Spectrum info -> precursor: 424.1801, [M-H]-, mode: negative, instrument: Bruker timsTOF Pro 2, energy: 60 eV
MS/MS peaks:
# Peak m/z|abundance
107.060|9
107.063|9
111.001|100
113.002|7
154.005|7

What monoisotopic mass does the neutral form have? 425.1870
Q: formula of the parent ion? C24H27ClN3O2-
Annotated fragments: 154.005 C7H5ClNO-, 111.001 C6H4Cl-, 107.060 C6H7N2-
m/z 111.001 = C6H4Cl-
Formula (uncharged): C24H28ClN3O2
Which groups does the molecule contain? amide; aniline nitrogen; benzene ring; piperidine; aryl chloride
SMILES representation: O=C(Nc1ccccc1N1CCCCC1)C1CCN(C(=O)c2ccc(Cl)cc2)CC1
